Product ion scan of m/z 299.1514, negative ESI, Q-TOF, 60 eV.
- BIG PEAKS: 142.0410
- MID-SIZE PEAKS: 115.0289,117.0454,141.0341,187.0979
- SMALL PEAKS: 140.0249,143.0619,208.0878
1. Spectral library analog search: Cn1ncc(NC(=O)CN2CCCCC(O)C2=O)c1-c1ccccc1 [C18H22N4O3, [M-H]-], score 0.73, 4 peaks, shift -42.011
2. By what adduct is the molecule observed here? [M-H]-
3. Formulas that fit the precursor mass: C16H20N4O2 (+0.2 ppm), C13H26F2O3S (+5.3 ppm), C9H25N4O5P (+8.1 ppm), C8H25ClN8S (-8.2 ppm); 28 CHNOPSFCl formulas within 10 ppm
4. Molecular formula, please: C16H20N4O2
5. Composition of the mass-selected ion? C16H19N4O2-
6. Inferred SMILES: CN(C)c1nc(N2CCCC(C(=O)O)C2)nc2ccccc12
